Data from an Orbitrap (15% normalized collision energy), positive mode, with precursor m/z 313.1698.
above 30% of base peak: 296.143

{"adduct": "[M+H]+", "formula": "C22H20N2", "smiles": "NC(c1ccc2ccccc2c1)C(N)c1ccc2ccccc2c1"}
